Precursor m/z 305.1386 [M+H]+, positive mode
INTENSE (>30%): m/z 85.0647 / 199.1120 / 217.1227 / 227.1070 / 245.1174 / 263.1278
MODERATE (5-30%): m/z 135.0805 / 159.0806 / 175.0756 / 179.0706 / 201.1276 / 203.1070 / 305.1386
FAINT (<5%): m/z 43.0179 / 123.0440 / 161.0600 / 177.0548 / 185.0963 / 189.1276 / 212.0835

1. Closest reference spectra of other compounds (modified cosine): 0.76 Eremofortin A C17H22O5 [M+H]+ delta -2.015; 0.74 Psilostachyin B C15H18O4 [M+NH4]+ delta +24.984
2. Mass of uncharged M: 304.1311
3. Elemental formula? C17H20O5
4. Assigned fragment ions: 245.1174 C15H17O3+; 199.1120 C14H15O+; 85.0647 C5H9O+
5. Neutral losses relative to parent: C2H4O2 (acetic acid) to 245.1174
6. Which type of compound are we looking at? Organoheterocyclic compounds / Naphthofurans
7. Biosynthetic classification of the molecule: Terpenoids > Sesquiterpenoids > Eremophilane sesquiterpenoids
8. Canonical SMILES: CC(=O)OC1c2c(C)coc2C(=O)C23OC2CCC(C)C13C
9. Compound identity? 1,10-Epoxydecompositin
10. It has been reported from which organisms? Senecio lopezii, Kleinia grandiflora, Euryops linifolius
11. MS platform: Orbitrap ID-X
12. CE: NCE 15
